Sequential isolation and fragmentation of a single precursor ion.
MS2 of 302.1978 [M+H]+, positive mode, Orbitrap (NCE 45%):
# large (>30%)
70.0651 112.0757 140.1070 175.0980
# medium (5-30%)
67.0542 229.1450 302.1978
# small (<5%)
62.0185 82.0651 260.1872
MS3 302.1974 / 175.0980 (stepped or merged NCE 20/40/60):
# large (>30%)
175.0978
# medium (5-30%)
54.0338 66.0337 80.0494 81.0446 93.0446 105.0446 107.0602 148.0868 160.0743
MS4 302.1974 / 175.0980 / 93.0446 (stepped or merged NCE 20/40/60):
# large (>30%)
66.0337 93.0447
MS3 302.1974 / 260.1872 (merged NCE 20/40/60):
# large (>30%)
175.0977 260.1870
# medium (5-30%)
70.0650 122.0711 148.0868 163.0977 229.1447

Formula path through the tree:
C16H24N5O+, minus C7H13NO gives C9H11N4+
C16H24N5O+, minus C2H2O gives C14H22N5+
Formula	C16H23N5O
Smiles	CC(=O)N(C)C1CCN(c2cc(C)nc3cc(C)nn23)CC1
